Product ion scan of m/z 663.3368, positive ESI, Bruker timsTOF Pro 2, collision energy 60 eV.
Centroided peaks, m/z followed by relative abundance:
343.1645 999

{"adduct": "[2M+Na]+", "formula": "C17H24N2O4"}
